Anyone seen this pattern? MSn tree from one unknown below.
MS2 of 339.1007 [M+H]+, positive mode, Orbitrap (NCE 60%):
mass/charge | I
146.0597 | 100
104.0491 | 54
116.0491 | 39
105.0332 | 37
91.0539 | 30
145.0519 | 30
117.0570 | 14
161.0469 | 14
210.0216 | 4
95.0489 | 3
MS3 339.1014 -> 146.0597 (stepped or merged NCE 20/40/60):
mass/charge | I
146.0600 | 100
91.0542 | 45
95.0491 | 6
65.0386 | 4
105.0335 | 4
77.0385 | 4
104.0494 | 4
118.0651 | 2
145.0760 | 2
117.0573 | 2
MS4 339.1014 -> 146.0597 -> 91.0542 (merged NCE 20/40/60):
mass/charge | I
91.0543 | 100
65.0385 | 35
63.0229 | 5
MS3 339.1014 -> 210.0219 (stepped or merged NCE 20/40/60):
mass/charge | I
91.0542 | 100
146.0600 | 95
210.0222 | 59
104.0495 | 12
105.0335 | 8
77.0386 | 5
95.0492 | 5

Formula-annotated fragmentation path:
C15H19N2O5S+ -(C6H11NO4S)-> C9H8NO+ -(C2HNO)-> C7H7+
C15H19N2O5S+ -(C6H11NO2)-> C9H8NO3S+
Formula	C15H18N2O5S
Smiles	COC(=O)C(NS(=O)(=O)c1cnc(-c2ccccc2)o1)C(C)C
